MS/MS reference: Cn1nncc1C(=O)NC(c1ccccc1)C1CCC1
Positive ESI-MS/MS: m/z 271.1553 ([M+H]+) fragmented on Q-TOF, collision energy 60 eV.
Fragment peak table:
mass | Relative [%] | Ion
:--- | :--- | :---
84.056 | 30 | C3H6N3+
91.055 | 100 | C7H7+
115.055 | 7 | C9H7+
117.069 | 2 | C9H9+
127.062 | 3 | C4H7N4O+
Ion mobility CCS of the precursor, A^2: 169.0
